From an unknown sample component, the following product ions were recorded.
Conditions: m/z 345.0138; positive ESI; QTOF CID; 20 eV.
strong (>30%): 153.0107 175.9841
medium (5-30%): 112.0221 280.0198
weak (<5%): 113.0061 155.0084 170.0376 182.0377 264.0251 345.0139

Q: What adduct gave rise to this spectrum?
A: [M+H]+
Q: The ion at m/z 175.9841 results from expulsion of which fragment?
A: C8H8ClNO
Q: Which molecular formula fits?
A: C13H13ClN2O3S2
Q: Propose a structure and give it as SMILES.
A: Cc1ccc(C(=O)NCc2ccc(S(N)(=O)=O)s2)c(Cl)c1
